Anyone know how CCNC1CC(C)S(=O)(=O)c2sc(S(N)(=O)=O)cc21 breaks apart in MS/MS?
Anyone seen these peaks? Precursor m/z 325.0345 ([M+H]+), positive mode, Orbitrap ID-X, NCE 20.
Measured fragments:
+++ >30% at m/z 46.0652 [C2H8N+] / 198.9884 [C8H7O2S2+] / 216.0151 [C8H10NO2S2+].
++ 5-30% at m/z 135.0265 [C8H7S+] / 151.0214 / 235.9509 [C6H6NO3S3+] / 279.9774 [C8H10NO4S3+] / 325.0349 [C10H17N2O4S3+].
+ <5% at m/z 136.0343 [C8H8S+] / 215.0074.
